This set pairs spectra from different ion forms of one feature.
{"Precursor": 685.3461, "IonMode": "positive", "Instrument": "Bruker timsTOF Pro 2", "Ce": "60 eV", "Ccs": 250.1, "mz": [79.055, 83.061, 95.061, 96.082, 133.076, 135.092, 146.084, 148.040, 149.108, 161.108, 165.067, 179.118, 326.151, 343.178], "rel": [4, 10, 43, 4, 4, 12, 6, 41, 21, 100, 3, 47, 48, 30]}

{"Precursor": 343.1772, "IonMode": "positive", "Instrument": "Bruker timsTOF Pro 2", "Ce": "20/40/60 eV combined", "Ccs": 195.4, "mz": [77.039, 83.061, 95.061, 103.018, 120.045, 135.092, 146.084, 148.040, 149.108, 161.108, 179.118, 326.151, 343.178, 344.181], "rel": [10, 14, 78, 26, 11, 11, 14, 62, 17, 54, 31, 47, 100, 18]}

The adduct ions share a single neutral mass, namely 342.1694 from 685.3461 as [2M+H]+, 342.1699 from 343.1772 as [M+H]+.
FORMULA: C18H22N4O3
FRAGMENTS: from the [2M+H]+ precursor, 326.151 C18H20N3O3+, 179.118 C10H15N2O+, 161.108 C10H13N2+, 148.040 C8H6NO2+, 95.061 C5H7N2+
SMILES: Cn1cc(C(NC(=O)c2ccc(C(N)=O)cc2)C2(CO)CCC2)cn1
